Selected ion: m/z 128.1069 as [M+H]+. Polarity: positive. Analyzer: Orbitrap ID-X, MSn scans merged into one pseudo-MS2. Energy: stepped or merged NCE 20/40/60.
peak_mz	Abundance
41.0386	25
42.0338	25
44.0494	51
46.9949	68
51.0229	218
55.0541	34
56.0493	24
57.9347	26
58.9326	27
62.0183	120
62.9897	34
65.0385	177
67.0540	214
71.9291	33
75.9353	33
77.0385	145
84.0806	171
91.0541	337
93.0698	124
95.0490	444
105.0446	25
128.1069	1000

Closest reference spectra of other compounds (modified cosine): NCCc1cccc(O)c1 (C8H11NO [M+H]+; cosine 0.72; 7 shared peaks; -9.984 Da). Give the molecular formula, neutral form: C7H13NO. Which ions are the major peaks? 95.0490 C6H7O+; 84.0806 C5H10N+; 67.0540 C5H7+; 65.0385 C5H5+; 51.0229 C4H3+. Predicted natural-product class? Alkaloids > Ornithine alkaloids. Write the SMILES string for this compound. OC1CC2CCC(C1)N2. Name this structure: Nortropine.
